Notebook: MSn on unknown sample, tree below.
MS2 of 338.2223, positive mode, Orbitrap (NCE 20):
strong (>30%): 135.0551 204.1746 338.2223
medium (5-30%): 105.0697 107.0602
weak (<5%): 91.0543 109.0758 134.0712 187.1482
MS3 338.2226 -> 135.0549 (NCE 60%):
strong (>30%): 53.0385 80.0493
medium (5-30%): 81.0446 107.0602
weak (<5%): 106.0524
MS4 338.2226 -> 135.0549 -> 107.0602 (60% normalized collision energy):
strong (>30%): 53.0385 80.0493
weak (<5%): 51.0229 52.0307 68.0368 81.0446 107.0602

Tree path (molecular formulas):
C21H28N3O+ -(C14H21N)-> C7H7N2O+ -(CO)-> C6H7N2+
What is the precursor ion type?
[M+H]+
What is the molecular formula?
C21H27N3O
Which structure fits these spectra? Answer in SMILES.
O=C(NCC1(Cc2ccccc2)CCCCC1)C1CC1c1c[nH]cn1
